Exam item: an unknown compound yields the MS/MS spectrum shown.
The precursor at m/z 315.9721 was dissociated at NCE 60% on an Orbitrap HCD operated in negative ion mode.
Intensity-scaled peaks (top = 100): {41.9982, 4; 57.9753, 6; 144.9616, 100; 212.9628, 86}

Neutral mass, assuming [M-H]-: 315.9721 + 1.0073 = 316.9794 Da.
31 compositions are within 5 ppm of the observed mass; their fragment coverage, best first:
C11H9Cl2N3O2S +0.4 ppm, 100%
C10H9ClN3O3PS +0.9 ppm, 100%
C7H10ClFN3O4PS -2.7 ppm, 100%
C8H5FN5O4PS +3.1 ppm, 100%
Candidate C11H9Cl2N3O2S preferred (+0.4 ppm, RDBE 8); candidates such as C10H9ClN3O3PS achieve the same coverage only with more heteroatom kinds.
Working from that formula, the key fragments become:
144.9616 C6H3Cl2-, loss of C5H5N3O2S
41.9982 CNO-, loss of C10H8Cl2N2OS; cyanate
Assign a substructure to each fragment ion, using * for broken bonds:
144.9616 *c1c(Cl)cccc1Cl
Everything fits COCc1nnc(NC(=O)c2c(Cl)cccc2Cl)s1, a C11H9Cl2N3O2S molecule.
